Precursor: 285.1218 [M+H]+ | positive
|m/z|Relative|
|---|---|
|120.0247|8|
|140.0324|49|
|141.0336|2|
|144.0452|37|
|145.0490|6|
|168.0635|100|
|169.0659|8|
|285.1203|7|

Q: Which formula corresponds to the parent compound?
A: C14H15F3N2O
Q: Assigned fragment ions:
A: 168.0635 C6H9F3NO+, 144.0452 C9H6NO+, 140.0324 C4H5F3NO+
Q: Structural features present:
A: amide; benzene ring; indole; trifluoromethyl
Q: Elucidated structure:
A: O=C(c1cc2ccccc2[nH]1)N(CC)CCC(F)(F)F
Q: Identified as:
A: N-ethyl-N-(3,3,3-trifluoropropyl)-1H-indole-2-carboxamide
Q: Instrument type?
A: Bruker timsTOF Pro 2
Q: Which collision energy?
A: 20 eV
Q: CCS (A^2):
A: 159.7
